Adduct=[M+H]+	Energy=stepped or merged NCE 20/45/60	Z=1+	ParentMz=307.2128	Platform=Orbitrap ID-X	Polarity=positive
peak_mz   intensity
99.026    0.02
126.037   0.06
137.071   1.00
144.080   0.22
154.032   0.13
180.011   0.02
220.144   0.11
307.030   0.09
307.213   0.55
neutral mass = 306.2056
precursor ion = C16H27N4O2+
fragments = 220.144 C12H18N3O+, 137.071 C7H9N2O+
neutral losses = C4H9NO (morpholine) to 220.144
formula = C16H26N4O2
rdbe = 6
groups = amide, tertiary amine, morpholine, pyrazole
smiles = Cc1nn(C)c(C)c1C(=O)NCC1(N2CCOCC2)CCC1
